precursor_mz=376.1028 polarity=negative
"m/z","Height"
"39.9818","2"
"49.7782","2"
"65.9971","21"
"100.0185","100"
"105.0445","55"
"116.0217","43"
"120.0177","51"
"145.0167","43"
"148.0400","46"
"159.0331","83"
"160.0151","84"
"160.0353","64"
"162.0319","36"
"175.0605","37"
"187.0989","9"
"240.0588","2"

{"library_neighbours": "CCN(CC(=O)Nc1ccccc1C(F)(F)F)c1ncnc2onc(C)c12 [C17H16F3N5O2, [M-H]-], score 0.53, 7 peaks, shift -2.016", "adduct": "[M-H]-", "formula": "C17H14F3N5O2", "smiles": "Cc1noc2ncnc(NC3CCN(c4ccccc4C(F)(F)F)C3=O)c12", "instrument": "Bruker timsTOF Pro 2", "collision_energy": "60 eV", "ccs": "190.8"}
